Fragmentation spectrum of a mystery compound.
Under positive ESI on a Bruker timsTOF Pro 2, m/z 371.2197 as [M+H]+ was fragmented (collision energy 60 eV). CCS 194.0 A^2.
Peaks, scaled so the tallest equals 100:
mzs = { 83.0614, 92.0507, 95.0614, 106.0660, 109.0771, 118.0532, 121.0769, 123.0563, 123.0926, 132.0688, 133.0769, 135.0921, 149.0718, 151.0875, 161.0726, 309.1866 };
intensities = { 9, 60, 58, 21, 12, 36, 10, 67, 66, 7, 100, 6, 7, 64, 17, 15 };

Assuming [M+H]+, subtracting the adduct gives 371.2197 - 1.0073 = 370.2124 Da for the neutral.
We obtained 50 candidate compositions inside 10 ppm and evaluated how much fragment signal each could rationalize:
C16H27FN6O3 -1.2 ppm, 100%
C19H26N6O2 +1.9 ppm, 100%
C17H31N4O3P -2.6 ppm, 100%
C14H27ClN10 +4.2 ppm, 97%
C16H30N6O2S -7.2 ppm, 100%
Tie-break: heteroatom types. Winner C19H26N6O2 (+1.9 ppm, RDBE 10); runner-up C16H27FN6O3 needs more element kinds.
Fragments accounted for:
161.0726 C9H9N2O+, loss of C10H18N4O
151.0875 C8H11N2O+, loss of C11H16N4O
133.0769 C8H9N2+, loss of C11H18N4O2
123.0926 C7H11N2+, loss of C12H16N4O2
123.0563 C6H7N2O+, loss of C13H20N4O
118.0532 C7H6N2+, loss of C12H21N4O2
106.0660 C7H8N+, loss of C12H19N5O2
95.0614 C5H7N2+, loss of C14H20N4O2
92.0507 C6H6N+, loss of C13H21N5O2
Matched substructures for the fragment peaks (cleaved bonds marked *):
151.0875 *c1cn(C)nc1C1CCOC1
95.0614 *Nc1ccc(*)cn1
With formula C19H26N6O2, the structure that explains the spectrum is CN1CCN(c2ccc(NC(=O)c3cn(C)nc3C3CCOC3)nc2)CC1.
